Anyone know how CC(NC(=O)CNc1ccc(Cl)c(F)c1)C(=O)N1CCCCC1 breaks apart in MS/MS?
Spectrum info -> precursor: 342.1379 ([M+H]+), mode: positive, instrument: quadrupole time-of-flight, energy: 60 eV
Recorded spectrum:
faint [0-5%]	69.069 [C5H9+], 128.990 [C6H3ClF+]
moderate [5-30%]	95.029 [C6H4F+], 122.041 [C7H5FN+], 123.048 [C7H6FN+], 129.999 [C6H4ClF+]
intense [30-100%]	86.097 [C5H12N+], 158.018 [C7H6ClFN+]
Collision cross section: 180.7
